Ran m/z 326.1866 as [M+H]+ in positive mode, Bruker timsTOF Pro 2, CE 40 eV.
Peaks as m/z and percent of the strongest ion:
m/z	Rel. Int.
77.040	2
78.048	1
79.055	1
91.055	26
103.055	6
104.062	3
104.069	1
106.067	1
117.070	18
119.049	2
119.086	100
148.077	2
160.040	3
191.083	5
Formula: C19H23N3O2
Smiles: CCc1ccc(CNC(=O)NCc2cccc(C(=O)NC)c2)cc1
